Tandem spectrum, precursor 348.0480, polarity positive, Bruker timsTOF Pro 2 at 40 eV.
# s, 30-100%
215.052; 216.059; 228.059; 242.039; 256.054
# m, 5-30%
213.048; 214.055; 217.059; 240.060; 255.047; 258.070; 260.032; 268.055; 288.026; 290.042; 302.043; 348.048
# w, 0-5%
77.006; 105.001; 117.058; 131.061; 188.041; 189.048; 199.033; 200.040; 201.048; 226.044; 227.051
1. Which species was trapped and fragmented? [M+H]+
2. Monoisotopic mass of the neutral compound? 347.0398
3. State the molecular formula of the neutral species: C15H13N3O3S2
4. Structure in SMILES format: O=C(O)CSCC(=O)Nc1ccc(-c2cn3ccsc3n2)cc1
